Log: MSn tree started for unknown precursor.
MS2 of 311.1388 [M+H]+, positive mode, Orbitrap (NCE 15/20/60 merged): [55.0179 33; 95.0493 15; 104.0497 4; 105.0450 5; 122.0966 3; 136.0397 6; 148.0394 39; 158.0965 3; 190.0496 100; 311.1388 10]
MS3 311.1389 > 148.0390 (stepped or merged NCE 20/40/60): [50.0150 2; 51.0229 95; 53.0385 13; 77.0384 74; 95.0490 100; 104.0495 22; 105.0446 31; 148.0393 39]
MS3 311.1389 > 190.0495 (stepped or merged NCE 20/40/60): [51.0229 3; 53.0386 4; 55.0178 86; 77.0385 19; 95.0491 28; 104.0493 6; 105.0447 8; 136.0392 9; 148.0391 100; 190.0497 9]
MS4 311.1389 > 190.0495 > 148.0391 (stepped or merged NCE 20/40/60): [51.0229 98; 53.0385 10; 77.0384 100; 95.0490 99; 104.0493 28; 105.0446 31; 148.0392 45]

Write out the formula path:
C18H19N2O3+ -(C10H13NO)-> C8H6NO2+
C18H19N2O3+ -(C8H11N)-> C10H8NO3+ -(C2H2O)-> C8H6NO2+
1. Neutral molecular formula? C18H18N2O3
2. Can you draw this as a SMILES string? Cc1cc(C)cc(NC(=O)CCn2c(=O)oc3ccccc32)c1
